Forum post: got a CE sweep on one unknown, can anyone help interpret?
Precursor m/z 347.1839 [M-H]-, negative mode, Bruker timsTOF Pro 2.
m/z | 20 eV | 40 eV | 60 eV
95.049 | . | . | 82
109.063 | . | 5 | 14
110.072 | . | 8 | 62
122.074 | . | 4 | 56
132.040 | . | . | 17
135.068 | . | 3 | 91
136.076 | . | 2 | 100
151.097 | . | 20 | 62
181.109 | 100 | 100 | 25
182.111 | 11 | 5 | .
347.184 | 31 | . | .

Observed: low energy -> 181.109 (C8H13N4O-) base peak; high energy -> 136.076 (C8H10NO-) base peak.
1. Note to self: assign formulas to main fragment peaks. 181.109 C8H13N4O-, 151.097 C7H11N4-, 136.076 C8H10NO-, 135.068 C6H7N4-, 122.074 C6H8N3-, 110.072 C5H8N3-, 95.049 C6H7O-
2. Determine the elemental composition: C16H24N6O3
3. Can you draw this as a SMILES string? c1(C2CN(C(=O)CCCc3nc(CC)no3)CCO2)nc(CC)n[nH]1
